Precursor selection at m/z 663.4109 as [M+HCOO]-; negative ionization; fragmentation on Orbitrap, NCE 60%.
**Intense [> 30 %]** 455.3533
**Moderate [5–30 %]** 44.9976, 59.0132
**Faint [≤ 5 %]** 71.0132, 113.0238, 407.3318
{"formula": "C36H58O8", "class": "Lipids and lipid-like molecules / Prenol lipids", "np_class": "Terpenoids > Triterpenoids > Oleanane triterpenoids", "groups": "ester; alcohol; glycoside", "smiles": "CC1(C)CCC2(C(=O)OC3OC(CO)C(O)C(O)C3O)CCC3(C)C(=CCC4C5(C)CCC(O)C(C)(C)C5CCC43C)C2C1"}
